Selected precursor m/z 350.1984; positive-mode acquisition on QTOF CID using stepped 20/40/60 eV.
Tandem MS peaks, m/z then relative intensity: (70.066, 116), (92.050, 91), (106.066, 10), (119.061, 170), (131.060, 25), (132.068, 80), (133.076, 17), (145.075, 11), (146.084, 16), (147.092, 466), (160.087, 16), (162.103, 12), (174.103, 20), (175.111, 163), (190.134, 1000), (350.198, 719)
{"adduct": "[M+H]+", "formula": "C20H23N5O", "rdbe": "12", "name": "3-methyl-2-{[4-(4-methylpyridin-3-yl)piperazin-1-yl]methyl}-3,4-dihydroquinazolin-4-one", "smiles": "c1(CN2CCN(c3cnccc3C)CC2)nc2ccccc2c(=O)n1C"}
